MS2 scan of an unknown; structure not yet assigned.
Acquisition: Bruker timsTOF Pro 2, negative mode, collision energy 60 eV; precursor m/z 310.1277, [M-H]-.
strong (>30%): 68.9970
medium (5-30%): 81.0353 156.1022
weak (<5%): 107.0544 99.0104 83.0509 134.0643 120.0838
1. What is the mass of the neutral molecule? 311.1344
2. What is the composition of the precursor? C13H19F3NO4-
3. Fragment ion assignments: 156.1022 C8H14NO2-, 107.0544 C4H7F2N-, 83.0509 C5H7O-, 68.9970 C3HO2-
4. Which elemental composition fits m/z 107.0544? C4H7F2N-
5. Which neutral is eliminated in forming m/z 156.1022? C5H5F3O2
6. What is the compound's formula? C13H20F3NO4
7. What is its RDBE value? 3
8. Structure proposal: O=C(O)CCC1CCCCN1C(=O)CCOCC(F)(F)F
9. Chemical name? 3-{1-[3-(2,2,2-trifluoroethoxy)propanoyl]piperidin-2-yl}propanoic acid
